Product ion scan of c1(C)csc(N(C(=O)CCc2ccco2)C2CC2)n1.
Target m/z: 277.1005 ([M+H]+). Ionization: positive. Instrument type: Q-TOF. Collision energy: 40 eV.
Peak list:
WEAK (up to 5%) at m/z 73.011, 88.022, 100.022, 113.017.
MEDIUM (5 to 30%) at m/z 81.034, 113.031, 127.033, 128.053, 139.033, 140.040.
STRONG (over 30%) at m/z 114.025, 155.064.
CCS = 157.6
